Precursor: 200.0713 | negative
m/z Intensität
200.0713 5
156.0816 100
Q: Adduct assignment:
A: [M-H]-
Q: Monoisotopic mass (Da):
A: 201.0790
Q: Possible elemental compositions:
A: C12H11NO2 (-2.0 ppm), C7H12ClN5 (+2.3 ppm), C4H13ClFN5O (-3.4 ppm); 4 CHNOPSFCl formulas within 5 ppm
Q: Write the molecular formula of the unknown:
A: C12H11NO2
Q: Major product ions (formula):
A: 156.0816 C11H10N-
Q: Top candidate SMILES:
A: Cc1nc2ccccc2c(C)c1C(=O)O
Q: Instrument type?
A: Orbitrap ID-X
Q: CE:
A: stepped or merged NCE 20/30/60
